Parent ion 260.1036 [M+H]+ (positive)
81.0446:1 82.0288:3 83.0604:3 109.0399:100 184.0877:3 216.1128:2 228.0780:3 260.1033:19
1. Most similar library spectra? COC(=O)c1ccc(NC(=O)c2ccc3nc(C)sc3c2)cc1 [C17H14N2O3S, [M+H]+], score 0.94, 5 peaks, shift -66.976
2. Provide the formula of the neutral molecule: C13H13N3O3
3. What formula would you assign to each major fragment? 228.0780 C12H10N3O2+; 184.0877 C11H10N3+; 109.0399 C5H5N2O+; 83.0604 C4H7N2+
4. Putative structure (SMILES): COC(=O)c1ccc(NC(=O)c2cnn(C)c2)cc1
5. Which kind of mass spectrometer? Bruker timsTOF Pro 2
6. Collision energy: stepped 20/40/60 eV
7. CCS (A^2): 161.3
